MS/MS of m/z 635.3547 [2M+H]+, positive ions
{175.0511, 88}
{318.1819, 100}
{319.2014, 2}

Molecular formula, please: C17H23N3O3. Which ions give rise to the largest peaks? 318.1819 C17H24N3O3+, 175.0511 C9H7N2O2+. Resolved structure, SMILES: CCOCC1CCCN(C(=O)c2ccc3c(c2)[nH]c(=O)n3C)C1. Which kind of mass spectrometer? Bruker timsTOF Pro 2. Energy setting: stepped 20/40/60 eV. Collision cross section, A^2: 242.9.
